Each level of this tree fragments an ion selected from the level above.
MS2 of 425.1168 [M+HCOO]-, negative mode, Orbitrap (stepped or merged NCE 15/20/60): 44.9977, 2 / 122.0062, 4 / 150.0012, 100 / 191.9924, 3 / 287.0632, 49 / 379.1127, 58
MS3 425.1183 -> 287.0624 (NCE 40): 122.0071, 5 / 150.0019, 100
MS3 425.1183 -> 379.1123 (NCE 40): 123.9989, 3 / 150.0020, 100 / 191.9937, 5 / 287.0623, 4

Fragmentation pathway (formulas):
C22H21N2O5S- -(CH2O2)-> C21H19N2O3S-
Question: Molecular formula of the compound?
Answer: C21H20N2O3S
Question: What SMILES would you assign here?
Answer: COc1ccc(OCC(=O)Nc2ccc(SCc3cccnc3)cc2)cc1
